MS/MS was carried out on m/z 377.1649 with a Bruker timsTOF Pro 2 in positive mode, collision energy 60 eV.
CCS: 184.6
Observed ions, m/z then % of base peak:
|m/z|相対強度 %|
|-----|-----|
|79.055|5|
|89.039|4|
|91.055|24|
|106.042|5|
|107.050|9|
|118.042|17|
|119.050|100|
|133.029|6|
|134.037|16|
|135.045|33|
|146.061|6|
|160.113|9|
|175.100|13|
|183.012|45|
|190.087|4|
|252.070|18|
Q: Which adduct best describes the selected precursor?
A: [M+H]+
Q: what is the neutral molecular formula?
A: C18H24N4O3S
Q: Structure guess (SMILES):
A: Cc1ccc(S(=O)(=O)N2CCCC2)cc1C(=O)NCCCn1ccnc1
